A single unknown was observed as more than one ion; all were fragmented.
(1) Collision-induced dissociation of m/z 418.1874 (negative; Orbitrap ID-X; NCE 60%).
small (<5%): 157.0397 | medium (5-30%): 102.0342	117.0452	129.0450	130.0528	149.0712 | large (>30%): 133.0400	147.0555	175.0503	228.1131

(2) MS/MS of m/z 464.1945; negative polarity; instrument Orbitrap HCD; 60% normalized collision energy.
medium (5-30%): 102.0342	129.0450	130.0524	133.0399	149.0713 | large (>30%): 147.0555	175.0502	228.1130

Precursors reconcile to 419.1947 from 418.1874 as [M-H]-, 419.1963 from 464.1945 as [M+HCOO]-.
State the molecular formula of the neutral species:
C23H25N5O3
Which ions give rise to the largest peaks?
from the [M+HCOO]- precursor, 149.0713 C8H9N2O-
Compound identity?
N-(4-ACETAMIDOPHENYL)-2-[3-(PIPERIDINE-1-CARBONYL)-1H-INDAZOL-1-YL]ACETAMIDE
2D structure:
CC(=O)Nc1ccc(NC(=O)Cn2nc(C(=O)N3CCCCC3)c3ccccc32)cc1
